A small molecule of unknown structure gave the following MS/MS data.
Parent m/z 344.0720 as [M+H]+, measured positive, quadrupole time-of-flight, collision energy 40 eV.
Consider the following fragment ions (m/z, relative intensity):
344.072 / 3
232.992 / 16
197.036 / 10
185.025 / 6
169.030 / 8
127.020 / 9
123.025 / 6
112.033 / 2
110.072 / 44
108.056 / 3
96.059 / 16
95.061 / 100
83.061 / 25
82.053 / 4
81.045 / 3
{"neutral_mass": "343.0638", "formula": "C13H14FN3O5S", "smiles": "Cn1nccc1CNS(=O)(=O)c1ccc(OCC(=O)O)c(F)c1"}
